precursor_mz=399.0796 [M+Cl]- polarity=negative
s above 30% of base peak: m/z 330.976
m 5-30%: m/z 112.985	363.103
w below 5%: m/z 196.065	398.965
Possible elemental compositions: C17H18ClFN4O2 (-0.1 ppm), C15H25O6PS (-2.1 ppm), C10H15ClF2N10O (+4.1 ppm); 61 CHNOPSFCl formulas within 5 ppm. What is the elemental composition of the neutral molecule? C17H18ClFN4O2. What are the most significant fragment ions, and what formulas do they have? 363.103 C17H17ClFN4O2-; 196.065 C9H11ClN3-. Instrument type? Orbitrap ID-X. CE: NCE 15.
